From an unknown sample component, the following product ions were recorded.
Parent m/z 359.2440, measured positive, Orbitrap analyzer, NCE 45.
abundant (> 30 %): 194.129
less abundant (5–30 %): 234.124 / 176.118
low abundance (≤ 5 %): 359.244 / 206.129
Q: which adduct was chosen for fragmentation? [M+H]+. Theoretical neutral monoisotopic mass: 358.2369. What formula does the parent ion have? C20H31N4O2+. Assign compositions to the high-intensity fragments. 234.124 C12H16N3O2+; 194.129 C10H16N3O+; 176.118 C10H14N3+. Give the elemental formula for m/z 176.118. C10H14N3+. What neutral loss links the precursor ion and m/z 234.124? C8H15N. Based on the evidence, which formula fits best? C20H30N4O2. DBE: 8. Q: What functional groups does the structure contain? amide; aniline nitrogen; piperidine; pyrimidine. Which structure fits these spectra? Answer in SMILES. C(CNC(=O)Cn1c(N2CCCCC2)nc(C)cc1=O)C1=CCCCC1. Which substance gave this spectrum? N-[2-(CYCLOHEX-1-EN-1-YL)ETHYL]-2-[4-METHYL-6-OXO-2-(PIPERIDIN-1-YL)-1,6-DIHYDROPYRIMIDIN-1-YL]ACETAMIDE.
